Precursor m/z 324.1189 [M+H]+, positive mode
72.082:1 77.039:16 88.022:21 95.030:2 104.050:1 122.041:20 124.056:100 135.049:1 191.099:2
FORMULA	C15H18FN3O2S
FRAGMENTS	124.056 C7H7FN+; 122.041 C7H5FN+; 88.022 C3H6NS+
GROUPS	amide, lactam, secondary amine, thioether, benzene ring, aryl fluoride
SMILES	CN(C(=O)C1CSCN1)C1CCN(c2ccccc2F)C1=O
INSTRUMENT	Bruker timsTOF Pro 2
COLLISION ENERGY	60 eV
CCS	170.8
